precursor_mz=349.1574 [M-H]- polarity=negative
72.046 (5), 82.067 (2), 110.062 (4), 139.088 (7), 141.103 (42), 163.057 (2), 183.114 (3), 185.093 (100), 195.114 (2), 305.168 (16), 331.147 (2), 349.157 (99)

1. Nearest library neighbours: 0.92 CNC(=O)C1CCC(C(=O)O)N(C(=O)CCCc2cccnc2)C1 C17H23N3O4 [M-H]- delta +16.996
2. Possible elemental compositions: C18H23FN2O4 (+1.4 ppm), C17H28ClFO4 (-3.8 ppm), C17H26F3O2P (+6.9 ppm), C14H19FN8O2 (+9.1 ppm); 54 CHNOPSFCl formulas within 10 ppm
3. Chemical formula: C18H23FN2O4
4. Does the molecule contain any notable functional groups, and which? carboxylic acid; amide; benzene ring; piperidine; aryl fluoride
5. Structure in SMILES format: CNC(=O)C1CCC(C(=O)O)N(C(=O)CCCc2ccc(F)cc2)C1
6. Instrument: Bruker timsTOF Pro 2
7. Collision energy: 20/40/60 eV combined
8. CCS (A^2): 183.2
